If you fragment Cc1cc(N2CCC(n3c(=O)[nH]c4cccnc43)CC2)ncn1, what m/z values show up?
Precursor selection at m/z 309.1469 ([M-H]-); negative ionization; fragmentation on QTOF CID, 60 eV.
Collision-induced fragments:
short (below 5%): m/z 81.046 [C4H5N2-], 108.058 [C5H6N3-], 118.043 [C6H4N3-], 118.045
medium (5-30%): m/z 131.048, 133.028
tall (above 30% of base peak): m/z 107.026, 134.037 [C6H4N3O-]
Ion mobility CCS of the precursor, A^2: 180.3
